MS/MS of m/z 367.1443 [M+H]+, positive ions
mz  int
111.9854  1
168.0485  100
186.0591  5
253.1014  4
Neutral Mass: 366.1362
Formula: C16H22N4O4S
Smiles: c1(C2COCCN2C(=O)c2csc(C(C)(C)C)n2)noc(COC)n1
Instrument: Bruker timsTOF Pro 2
Collision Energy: 40 eV
Ccs: 182.7
